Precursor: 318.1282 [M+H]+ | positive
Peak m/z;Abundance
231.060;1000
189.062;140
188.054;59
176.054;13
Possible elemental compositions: C16H19N3O2S (+3.5 ppm), C11H17F2N7S (-7.9 ppm), C9H22ClFN5O2P (+8.1 ppm); 49 CHNOPSFCl formulas within 10 ppm
What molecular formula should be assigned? C16H19N3O2S
Notes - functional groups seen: urea, benzene ring, morpholine, thiazole
Top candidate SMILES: Cc1nc(-c2ccccc2)sc1CNC(=O)N1CCOCC1
Instrument: Bruker timsTOF Pro 2
Which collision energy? 40 eV
Collision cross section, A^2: 179.5
